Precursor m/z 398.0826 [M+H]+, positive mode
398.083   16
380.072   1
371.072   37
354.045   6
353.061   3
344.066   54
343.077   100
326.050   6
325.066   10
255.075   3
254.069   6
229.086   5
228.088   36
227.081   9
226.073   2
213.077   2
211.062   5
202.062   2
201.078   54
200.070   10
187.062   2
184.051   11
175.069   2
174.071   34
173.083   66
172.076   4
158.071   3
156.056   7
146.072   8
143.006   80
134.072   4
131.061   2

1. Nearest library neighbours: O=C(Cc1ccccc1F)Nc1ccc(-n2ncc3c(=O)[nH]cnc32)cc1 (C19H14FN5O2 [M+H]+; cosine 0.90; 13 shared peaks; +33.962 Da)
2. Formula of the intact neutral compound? C19H13ClFN5O2
3. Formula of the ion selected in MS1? C19H14ClFN5O2+
4. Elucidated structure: O=C(Cc1c(F)cccc1Cl)Nc1ccc(-n2ncc3c(=O)[nH]cnc32)cc1
5. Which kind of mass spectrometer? Bruker timsTOF Pro 2
6. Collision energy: 40 eV
7. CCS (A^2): 200.2
